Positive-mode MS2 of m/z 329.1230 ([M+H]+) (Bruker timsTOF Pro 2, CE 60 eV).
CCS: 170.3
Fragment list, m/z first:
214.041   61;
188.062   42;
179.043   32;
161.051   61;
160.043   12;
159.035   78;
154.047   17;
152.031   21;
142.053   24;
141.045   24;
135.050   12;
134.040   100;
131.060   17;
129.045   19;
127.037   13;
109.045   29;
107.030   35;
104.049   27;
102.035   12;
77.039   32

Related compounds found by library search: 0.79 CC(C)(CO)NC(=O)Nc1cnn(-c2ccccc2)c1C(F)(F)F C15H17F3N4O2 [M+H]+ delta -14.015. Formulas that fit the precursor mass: C14H15F3N4O2 (+3.1 ppm), C10H22FN4O3PS (+7.0 ppm), C11H19F3N4O2S (-7.2 ppm), C13H17FN4O5 (-7.8 ppm); 59 CHNOPSFCl formulas within 10 ppm. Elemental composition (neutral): C14H15F3N4O2. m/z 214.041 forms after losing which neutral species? C3H11F2NO. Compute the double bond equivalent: 8. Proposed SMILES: CC(CO)NC(=O)Nc1cnn(-c2ccccc2)c1C(F)(F)F.
